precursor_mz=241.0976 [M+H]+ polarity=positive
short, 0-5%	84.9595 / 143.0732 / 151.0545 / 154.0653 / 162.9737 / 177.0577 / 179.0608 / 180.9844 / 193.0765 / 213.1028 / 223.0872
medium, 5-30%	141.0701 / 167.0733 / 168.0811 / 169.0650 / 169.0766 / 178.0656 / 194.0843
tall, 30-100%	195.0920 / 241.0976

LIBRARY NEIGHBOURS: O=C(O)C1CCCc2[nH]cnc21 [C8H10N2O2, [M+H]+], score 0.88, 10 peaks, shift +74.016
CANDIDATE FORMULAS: C6H14ClFN6O (+0.7 ppm), C14H12N2O2 (+1.9 ppm), C8H18Cl2N4 (-2.2 ppm), C11H13FN2O3 (-2.9 ppm); 8 CHNOPSFCl formulas within 5 ppm
FORMULA: C14H12N2O2
FRAGMENTS: 223.0872 C14H11N2O+; 195.0920 C13H11N2+; 194.0843 C13H10N2+; 178.0656 C13H8N+
SMILES: Nc1ccc(C=Cc2cccc(C(=O)O)n2)cc1
INSTRUMENT: Orbitrap ID-X
COLLISION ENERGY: NCE 20/30/60 merged
